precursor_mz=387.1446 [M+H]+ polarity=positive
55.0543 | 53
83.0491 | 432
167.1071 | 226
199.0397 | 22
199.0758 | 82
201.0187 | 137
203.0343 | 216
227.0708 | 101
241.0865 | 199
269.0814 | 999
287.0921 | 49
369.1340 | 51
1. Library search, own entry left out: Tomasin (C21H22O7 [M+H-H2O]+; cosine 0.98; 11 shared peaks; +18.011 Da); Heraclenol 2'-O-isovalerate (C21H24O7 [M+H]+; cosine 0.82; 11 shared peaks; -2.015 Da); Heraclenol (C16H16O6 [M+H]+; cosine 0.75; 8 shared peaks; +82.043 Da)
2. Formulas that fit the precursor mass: C10H18F4N10S (+0.1 ppm), C22H18N4O3 (-1.5 ppm), C21H22O7 (+2.0 ppm), C11H20F6N4O4 (-4.0 ppm), C19H19FN4O4 (-4.4 ppm); 63 CHNOPSFCl formulas within 5 ppm
3. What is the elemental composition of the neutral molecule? C21H22O7
4. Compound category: Furanocoumarins
5. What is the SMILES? c1cc(=O)oc2c(OCC(O)C(C)(C)OC(=O)C(C)=CC)c3occc3cc12
6. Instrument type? Orbitrap ID-X
7. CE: NCE 20
